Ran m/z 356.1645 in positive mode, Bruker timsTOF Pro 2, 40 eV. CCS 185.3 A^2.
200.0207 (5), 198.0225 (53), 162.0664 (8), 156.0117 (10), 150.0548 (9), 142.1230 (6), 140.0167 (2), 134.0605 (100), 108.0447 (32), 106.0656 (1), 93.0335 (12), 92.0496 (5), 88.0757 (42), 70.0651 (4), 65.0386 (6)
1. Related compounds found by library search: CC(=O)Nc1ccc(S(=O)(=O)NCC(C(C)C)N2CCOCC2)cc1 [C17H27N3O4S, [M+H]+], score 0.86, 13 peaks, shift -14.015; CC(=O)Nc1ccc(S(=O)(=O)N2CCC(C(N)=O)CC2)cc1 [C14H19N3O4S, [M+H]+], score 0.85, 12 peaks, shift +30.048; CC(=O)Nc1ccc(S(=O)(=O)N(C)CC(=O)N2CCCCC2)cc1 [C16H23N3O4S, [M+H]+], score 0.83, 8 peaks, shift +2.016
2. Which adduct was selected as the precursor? [M+H]+
3. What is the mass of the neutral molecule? 355.1566
4. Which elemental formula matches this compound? C16H25N3O4S
5. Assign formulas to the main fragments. 198.0225 C8H8NO3S+, 156.0117 C6H6NO2S+, 134.0605 C8H8NO+, 93.0335 C6H5O+, 88.0757 C4H10NO+
6. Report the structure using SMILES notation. C(NS(=O)(=O)c1ccc(NC(C)=O)cc1)C(C)(C)N1CCOCC1
